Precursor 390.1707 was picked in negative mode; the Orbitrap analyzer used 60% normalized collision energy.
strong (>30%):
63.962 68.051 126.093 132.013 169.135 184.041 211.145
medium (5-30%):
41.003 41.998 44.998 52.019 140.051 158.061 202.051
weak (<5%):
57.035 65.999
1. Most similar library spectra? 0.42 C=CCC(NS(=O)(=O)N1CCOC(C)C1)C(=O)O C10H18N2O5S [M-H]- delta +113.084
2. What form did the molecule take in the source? [M+HCOO]-
3. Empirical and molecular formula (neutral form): C15H27N3O4S
4. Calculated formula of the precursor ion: C16H28N3O6S-
5. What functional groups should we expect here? amide, lactam, sulfonamide, piperazine
6. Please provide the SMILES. CC(C)N1C(=O)CN(C(=O)CC2(C)CCS(=O)(=O)N2)CC1(C)C
